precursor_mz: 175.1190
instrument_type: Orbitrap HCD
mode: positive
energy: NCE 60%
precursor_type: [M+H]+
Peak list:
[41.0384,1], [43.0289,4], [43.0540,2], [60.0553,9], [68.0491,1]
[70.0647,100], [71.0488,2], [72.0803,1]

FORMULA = C6H14N4O2
CLASS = Carboxylic acids and derivatives / Amino acids, peptides, and analogues
NP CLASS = Amino acids and Peptides; Small peptides
SMILES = NC(N)=NCCCC(N)C(=O)O
NAME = Arginine
REPORTED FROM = Caenorhabditis elegans, Streptomyces clavuligerus, Pinus ponderosa and others
